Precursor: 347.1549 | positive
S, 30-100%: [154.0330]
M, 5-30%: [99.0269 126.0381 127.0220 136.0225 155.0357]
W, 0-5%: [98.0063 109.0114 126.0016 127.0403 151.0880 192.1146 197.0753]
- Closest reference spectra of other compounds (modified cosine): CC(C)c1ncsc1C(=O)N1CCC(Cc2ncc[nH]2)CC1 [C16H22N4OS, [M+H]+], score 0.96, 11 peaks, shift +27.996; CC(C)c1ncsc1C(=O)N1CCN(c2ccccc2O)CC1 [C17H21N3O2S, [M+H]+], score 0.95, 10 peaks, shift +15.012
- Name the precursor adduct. [M+H]+
- Exact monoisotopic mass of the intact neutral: 346.1463
- Assigned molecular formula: C17H22N4O2S
- So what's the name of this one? 1-(5-methoxypyridin-2-yl)-4-[4-(propan-2-yl)-1,3-thiazole-5-carbonyl]piperazine
- Putative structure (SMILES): C(C)(C)c1ncsc1C(=O)N1CCN(c2ccc(OC)cn2)CC1
- MS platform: Bruker timsTOF Pro 2
- CE: 40 eV
- Collision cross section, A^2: 177.9
